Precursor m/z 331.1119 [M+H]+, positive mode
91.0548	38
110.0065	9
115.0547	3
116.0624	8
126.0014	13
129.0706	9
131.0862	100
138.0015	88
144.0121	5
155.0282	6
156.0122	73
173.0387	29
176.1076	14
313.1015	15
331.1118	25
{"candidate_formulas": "C10H18N8OS2 (+0.4 ppm), C11H17F3N2O6 (+2.3 ppm), C17H18N2O3S (+2.5 ppm); 75 CHNOPSFCl formulas within 10 ppm", "formula": "C17H18N2O3S", "fragments": "313.1015 C17H17N2O2S+; 156.0122 C6H6NO2S+; 138.0015 C6H4NOS+; 131.0862 C10H11+; 91.0548 C7H7+", "smiles": "n1c(C(=O)O)csc1CCNC(=O)C1CCc2ccccc2C1", "name": "2-{2-[(1,2,3,4-tetrahydronaphthalen-2-yl)formamido]ethyl}-1,3-thiazole-4-carboxylic acid", "instrument": "Bruker timsTOF Pro 2", "collision_energy": "20/40/60 eV combined", "ccs": "173.6"}
